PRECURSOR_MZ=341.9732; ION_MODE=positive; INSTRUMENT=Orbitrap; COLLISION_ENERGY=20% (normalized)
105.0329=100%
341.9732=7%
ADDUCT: [M+H]+
FORMULA: C11H8IN3O2
PRECURSOR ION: C11H9IN3O2+
FRAGMENTS: 105.0329 C7H5O+
RDBE: 9
SMILES: c1(I)cnc(=O)[nH]c1NC(=O)c1ccccc1
